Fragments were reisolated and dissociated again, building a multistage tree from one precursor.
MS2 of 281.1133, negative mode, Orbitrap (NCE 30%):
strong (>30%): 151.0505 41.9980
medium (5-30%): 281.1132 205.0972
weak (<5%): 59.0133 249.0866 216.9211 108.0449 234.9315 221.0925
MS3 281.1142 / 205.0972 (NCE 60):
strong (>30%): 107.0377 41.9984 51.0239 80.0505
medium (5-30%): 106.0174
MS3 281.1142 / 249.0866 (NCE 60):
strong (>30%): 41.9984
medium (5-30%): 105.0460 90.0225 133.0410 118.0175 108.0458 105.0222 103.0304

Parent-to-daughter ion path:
C13H17N2O5-, minus C2H4O3 gives C11H13N2O2-
C13H17N2O5-, minus CH4O gives C12H13N2O4-
Adduct	[M-H]-
Formula	C13H18N2O5
Smiles	O=C(O)CC(C)(COC)NC(=O)c1ccc(=O)n(C)c1
